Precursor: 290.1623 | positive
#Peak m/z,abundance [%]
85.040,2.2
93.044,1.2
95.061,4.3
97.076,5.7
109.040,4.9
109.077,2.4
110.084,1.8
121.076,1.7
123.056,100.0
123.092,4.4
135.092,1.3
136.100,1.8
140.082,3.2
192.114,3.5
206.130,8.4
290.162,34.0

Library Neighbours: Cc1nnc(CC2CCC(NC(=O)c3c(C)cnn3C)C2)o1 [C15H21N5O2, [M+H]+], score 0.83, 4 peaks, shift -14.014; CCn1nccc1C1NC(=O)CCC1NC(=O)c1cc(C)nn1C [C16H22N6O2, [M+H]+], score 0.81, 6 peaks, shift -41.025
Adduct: [M+H]+
Neutral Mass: 289.1539
Formula: C14H19N5O2
Smiles: Cc1cnn(C)c1C(=O)NC1CCCC1Oc1cn[nH]c1
Instrument: Bruker timsTOF Pro 2
Collision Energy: stepped 20/40/60 eV
